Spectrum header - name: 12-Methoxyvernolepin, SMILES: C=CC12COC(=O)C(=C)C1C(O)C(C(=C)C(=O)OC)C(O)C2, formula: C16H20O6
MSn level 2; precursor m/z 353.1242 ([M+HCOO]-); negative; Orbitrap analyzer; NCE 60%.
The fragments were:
44.998 999 CHO2-
85.029 34 C4H5O2-
191.055 79
